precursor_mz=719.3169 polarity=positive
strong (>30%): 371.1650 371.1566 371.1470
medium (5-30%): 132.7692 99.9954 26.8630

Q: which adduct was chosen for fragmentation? [2M+H]+
exact_mass_neutral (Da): 359.1558
Neutral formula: C18H19F2N5O
Precursor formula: C36H39F4N10O2+
MS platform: Bruker timsTOF Pro 2
CE: 60 eV
Collision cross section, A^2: 264.6
